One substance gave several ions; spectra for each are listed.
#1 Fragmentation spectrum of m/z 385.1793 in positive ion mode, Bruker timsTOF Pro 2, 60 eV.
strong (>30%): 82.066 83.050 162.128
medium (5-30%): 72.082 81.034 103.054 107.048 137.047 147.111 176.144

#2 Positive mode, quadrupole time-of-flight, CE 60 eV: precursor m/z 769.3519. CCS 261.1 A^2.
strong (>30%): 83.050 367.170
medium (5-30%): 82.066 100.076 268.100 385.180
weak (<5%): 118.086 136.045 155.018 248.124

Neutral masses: 384.1720 from 385.1793 as [M+H]+, 384.1723 from 769.3519 as [2M+H]+.
What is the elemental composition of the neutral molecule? C18H28N2O5S
Key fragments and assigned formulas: from the [M+H]+ precursor, 176.144 C12H18N+; 162.128 C11H16N+; 103.054 C8H7+; 83.050 C5H7O+; 82.066 C5H8N+
Translate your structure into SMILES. CCN(CC)S(=O)(=O)c1ccc(CCC(=O)NCC2(O)CCOC2)cc1
